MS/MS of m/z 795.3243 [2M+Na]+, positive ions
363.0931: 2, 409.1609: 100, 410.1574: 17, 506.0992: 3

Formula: C16H21F3N6O2
Instrument: Bruker timsTOF Pro 2
Collision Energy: 40 eV
Ccs: 264.3
